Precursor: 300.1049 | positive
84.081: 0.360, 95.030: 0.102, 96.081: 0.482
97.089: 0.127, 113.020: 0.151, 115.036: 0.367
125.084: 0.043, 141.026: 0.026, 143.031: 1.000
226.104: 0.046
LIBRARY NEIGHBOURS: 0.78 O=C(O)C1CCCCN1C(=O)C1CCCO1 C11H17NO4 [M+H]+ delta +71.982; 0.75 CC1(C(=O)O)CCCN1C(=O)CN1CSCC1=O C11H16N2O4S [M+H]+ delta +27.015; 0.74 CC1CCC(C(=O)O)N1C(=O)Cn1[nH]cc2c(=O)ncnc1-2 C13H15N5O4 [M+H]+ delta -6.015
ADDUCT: [M+H]+
FORMULA: C14H15F2NO4
SMILES: O=C(COc1ccc(F)cc1F)NC1(C(=O)O)CCCC1
INSTRUMENT: Bruker timsTOF Pro 2
COLLISION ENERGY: 40 eV
CCS: 162.5
